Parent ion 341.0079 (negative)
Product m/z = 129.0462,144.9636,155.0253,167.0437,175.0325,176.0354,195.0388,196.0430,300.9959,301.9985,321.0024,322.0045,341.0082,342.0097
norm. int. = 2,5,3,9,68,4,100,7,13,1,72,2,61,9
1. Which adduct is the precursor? [M-H]-
2. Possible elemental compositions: C12H11Cl2F3N2O2 (+0.6 ppm), C12H7FN2O9 (+4.7 ppm), C9H8F6O7 (-6.6 ppm); 137 CHNOPSFCl formulas within 10 ppm
3. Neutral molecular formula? C12H11Cl2F3N2O2
4. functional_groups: amide, benzene ring, trifluoromethyl, aryl chloride
5. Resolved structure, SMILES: CC(NC(=O)c1cccc(Cl)c1Cl)C(=O)NCC(F)(F)F
6. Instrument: Bruker timsTOF Pro 2
7. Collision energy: 20 eV
8. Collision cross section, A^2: 169.1
